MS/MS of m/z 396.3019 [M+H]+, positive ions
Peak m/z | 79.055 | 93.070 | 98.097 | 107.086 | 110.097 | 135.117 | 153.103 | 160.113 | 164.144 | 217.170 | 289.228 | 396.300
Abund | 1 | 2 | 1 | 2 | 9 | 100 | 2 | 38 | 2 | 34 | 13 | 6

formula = C25H37N3O
fragments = 217.170 C14H21N2+; 160.113 C11H14N+; 135.117 C10H15+
groups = amide; tertiary amine; aniline nitrogen; benzene ring; piperidine
smiles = Cc1ccccc1NC1CCN(C(C)C(=O)NC23CC4CC(CC(C4)C2)C3)CC1
instrument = Bruker timsTOF Pro 2
collision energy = 40 eV
ccs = 211.8
